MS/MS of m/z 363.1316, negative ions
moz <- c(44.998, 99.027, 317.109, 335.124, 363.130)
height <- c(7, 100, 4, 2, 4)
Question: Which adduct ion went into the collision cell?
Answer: [M-H]-
Question: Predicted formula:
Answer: C17H24N4OS2
Question: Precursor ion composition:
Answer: C17H23N4OS2-
Question: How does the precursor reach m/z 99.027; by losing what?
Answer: C12H16N4OS
Question: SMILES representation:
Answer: CCCc1nnsc1C(=O)NCCN1CCC(c2cccs2)CC1
Question: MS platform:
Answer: Orbitrap ID-X
Question: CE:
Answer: NCE 15%
